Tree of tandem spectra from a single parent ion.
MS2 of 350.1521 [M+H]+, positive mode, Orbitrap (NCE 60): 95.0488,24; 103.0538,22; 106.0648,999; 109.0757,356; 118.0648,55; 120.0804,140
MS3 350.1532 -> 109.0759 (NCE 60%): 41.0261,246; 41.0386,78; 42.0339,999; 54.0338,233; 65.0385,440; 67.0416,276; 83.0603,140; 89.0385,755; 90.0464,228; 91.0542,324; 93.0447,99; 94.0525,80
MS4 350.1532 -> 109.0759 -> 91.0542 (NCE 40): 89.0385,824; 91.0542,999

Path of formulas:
C17H24N3O3S+ -(C11H15NO3S)-> C6H9N2+
Question: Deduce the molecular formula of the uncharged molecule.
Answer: C17H23N3O3S
Question: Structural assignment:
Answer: Cn1cc(S(=O)(=O)N(CCO)c2ccccc2)c(C2CCCC2)n1
